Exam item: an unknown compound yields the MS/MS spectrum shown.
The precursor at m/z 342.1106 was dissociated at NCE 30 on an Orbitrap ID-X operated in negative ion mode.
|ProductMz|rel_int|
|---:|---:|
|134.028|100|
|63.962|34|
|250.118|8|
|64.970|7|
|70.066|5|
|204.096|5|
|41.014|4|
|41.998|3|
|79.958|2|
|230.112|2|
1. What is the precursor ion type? [M-H]-
2. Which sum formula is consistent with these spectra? C12H20F3N3O3S
3. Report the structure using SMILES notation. O=C(NCC1CCN(CC(F)(F)F)C1)N1CCS(=O)(=O)CC1
